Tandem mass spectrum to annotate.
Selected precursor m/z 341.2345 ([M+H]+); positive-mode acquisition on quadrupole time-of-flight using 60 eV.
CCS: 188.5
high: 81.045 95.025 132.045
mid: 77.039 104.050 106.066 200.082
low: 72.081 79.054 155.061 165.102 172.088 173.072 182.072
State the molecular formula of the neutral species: C20H28N4O. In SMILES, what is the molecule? CCC(CC)n1ccc(C(=O)Nc2ccccc2CN2CCCC2)n1. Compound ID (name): 1-(pentan-3-yl)-N-{2-[(pyrrolidin-1-yl)methyl]phenyl}-1H-pyrazole-3-carboxamide.
